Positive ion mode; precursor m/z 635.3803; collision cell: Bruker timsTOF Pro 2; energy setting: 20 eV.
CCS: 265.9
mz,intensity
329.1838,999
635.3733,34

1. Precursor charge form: [2M+Na]+
2. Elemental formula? C17H26N2O3
